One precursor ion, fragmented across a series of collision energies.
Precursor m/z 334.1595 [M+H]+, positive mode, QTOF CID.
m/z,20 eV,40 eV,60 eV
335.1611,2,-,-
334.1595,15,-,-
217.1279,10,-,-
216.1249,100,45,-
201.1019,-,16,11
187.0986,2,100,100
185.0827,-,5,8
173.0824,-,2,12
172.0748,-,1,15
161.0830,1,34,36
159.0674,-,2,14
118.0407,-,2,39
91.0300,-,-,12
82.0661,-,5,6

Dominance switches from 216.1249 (C11H14N5+) to 187.0986 (C10H11N4+) across the collision energy range.
Q: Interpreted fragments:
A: 216.1249 C11H14N5+; 201.1019 C10H11N5+; 187.0986 C10H11N4+; 173.0824 C9H9N4+; 161.0830 C8H9N4+; 159.0674 C8H7N4+; 118.0407 C6H4N3+; 91.0300 C5H3N2+
Q: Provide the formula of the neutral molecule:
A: C15H17F2N7
Q: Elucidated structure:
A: Cc1cc(C#N)nc(N2CCN(Cc3nccn3C(F)F)CC2)n1
